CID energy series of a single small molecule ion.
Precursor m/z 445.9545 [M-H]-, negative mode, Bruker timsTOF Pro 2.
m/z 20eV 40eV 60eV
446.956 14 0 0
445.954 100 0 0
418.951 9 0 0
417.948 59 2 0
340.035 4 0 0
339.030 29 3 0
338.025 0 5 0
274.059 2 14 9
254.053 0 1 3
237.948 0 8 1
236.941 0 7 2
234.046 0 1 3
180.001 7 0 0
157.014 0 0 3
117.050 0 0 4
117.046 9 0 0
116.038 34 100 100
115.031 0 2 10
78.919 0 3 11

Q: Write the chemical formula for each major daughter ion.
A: 78.919 Br-
Q: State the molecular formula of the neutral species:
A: C14H9BrF3N5O2S
Q: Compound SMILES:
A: n1nncn1-c1cccc(S(=O)(=O)Nc2ccc(Br)c(C(F)(F)F)c2)c1
